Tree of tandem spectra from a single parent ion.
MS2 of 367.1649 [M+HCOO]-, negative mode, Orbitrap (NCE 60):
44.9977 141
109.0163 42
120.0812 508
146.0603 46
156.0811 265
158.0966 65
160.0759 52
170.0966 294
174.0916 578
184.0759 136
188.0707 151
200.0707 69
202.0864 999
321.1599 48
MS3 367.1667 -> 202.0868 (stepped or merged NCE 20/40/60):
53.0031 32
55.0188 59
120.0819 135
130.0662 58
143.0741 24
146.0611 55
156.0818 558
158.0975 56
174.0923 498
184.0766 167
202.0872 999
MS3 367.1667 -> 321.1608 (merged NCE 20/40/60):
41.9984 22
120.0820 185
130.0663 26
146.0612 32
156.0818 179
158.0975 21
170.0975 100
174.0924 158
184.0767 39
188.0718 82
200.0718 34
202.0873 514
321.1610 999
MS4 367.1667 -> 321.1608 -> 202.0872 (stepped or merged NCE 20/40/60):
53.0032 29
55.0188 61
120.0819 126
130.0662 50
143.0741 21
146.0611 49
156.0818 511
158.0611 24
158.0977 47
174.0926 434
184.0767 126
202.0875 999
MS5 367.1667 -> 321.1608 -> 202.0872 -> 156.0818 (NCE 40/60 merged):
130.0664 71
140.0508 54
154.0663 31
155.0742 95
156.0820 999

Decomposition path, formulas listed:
C21H23N2O4- -(C9H11NO2)-> C12H12NO2-
C21H23N2O4- -(CH2O2)-> C20H21N2O2- -(C8H9N)-> C12H12NO2- -(CH2O2)-> C11H10N-
{"formula": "C20H22N2O2", "smiles": "Cc1cccc(C)c1NC(=O)C1CC(=O)N(Cc2ccccc2)C1"}
